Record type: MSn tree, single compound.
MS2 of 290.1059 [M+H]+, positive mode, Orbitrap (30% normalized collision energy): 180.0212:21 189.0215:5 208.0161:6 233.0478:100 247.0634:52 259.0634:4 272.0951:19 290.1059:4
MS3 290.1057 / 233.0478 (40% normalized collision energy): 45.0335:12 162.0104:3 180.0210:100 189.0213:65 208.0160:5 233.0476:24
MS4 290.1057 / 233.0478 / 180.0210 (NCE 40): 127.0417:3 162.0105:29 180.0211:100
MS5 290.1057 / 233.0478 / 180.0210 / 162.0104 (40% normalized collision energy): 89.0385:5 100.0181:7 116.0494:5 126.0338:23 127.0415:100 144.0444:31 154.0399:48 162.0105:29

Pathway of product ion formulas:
C15H17ClN3O+, minus C3H7N gives C12H10ClN2O+, minus C3H3N gives C9H7ClNO+, minus H2O gives C9H5ClN+
FORMULA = C15H16ClN3O
SMILES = CN1CCN(C(=O)c2cc(Cl)c3ccccc3n2)CC1
